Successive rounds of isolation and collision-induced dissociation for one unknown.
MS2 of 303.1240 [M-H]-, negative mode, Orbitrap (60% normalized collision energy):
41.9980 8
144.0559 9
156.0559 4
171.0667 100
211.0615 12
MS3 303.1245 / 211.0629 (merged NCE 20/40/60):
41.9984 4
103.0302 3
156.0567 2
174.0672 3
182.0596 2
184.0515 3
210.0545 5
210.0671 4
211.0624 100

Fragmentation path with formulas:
C18H15N4O-, minus C7H8 gives C11H7N4O-
Candidate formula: C18H16N4O. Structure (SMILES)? O=C(CCc1ccccc1)Nc1cnc(-c2cccnc2)nc1. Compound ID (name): 3-PHENYL-N-[2-(PYRIDIN-3-YL)PYRIMIDIN-5-YL]PROPANAMIDE.
